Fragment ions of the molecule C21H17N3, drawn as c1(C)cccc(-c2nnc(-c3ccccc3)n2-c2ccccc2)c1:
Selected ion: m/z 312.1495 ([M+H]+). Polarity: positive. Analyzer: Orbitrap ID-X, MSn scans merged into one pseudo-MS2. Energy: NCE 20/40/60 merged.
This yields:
51.0229: 9 / 65.0384: 3 / 77.0384: 23 / 92.0492: 5 / 95.0490: 13 / 105.0445: 5 / 165.0697: 2 / 180.0806: 50 / 194.0963: 45 / 312.1492: 100
